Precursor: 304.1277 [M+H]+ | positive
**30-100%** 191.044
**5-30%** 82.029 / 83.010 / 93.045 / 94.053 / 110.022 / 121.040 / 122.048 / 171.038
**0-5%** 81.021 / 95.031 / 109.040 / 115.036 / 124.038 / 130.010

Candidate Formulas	C16H18FN3S (-0.4 ppm), C13H16F3N3O2 (+3.2 ppm), C10H17N5O6 (+8.4 ppm), C11H24F2NO2PS (-9.6 ppm); 32 CHNOPSFCl formulas within 10 ppm
Formula	C13H16F3N3O2
Precursor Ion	C13H17F3N3O2+
Smiles	C(n1cc(C(=O)N2CC(O)C3(CC3)C2)c(C)n1)C(F)(F)F
Instrument	Bruker timsTOF Pro 2
Collision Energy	60 eV
Ccs	167.0
